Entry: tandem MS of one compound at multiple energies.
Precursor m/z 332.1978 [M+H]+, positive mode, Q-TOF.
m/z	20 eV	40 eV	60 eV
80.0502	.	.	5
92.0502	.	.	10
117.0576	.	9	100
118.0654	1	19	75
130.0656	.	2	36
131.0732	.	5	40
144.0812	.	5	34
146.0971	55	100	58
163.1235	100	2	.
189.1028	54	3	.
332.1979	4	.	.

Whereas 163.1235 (C10H15N2+) is the most intense fragment under gentle conditions, 117.0576 (C8H7N+) prevails under harsh ones.
FORMULA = C18H25N3O3
SMILES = O=C(NC1CCC(C(=O)O)CC1)NC(c1ccccn1)C1CCC1
